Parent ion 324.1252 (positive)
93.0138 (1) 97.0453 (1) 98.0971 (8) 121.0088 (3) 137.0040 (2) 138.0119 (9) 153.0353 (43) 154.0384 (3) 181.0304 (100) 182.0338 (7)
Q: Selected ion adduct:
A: [M+H]+
Q: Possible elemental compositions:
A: C8H20ClF2N5O4 (+2.3 ppm), C11H19ClF5N3 (-2.6 ppm), C16H18FNO5 (+3.2 ppm), C17H19F2NOS (+7.4 ppm); 45 CHNOPSFCl formulas within 10 ppm
Q: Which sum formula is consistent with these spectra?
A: C16H18FNO5
Q: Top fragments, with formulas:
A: 181.0304 C9H6FO3+, 153.0353 C8H6FO2+, 138.0119 C7H3FO2+
Q: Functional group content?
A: carboxylic acid, ester, amide, methoxy, benzene ring, piperidine, aryl fluoride
Q: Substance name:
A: 1-[3-fluoro-5-(methoxycarbonyl)benzoyl]-3-methylpiperidine-2-carboxylic acid
Q: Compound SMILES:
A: CC1CCCN(C(=O)c2cc(F)cc(C(=O)OC)c2)C1C(=O)O
Q: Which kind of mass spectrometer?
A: Bruker timsTOF Pro 2
Q: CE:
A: 40 eV
Q: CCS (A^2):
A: 174.2
